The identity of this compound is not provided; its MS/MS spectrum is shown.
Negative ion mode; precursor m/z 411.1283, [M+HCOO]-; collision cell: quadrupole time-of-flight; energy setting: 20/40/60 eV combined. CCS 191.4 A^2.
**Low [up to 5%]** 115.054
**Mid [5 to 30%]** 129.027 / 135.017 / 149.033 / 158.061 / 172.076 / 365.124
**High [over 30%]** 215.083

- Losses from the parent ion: CH2O2 (formic acid from the adduct) to 365.124
- What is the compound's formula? C17H17F3N4O2
- Give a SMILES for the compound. CNC(=O)C1Cc2ccccc2CN1C(=O)Cn1ccc(C(F)(F)F)n1
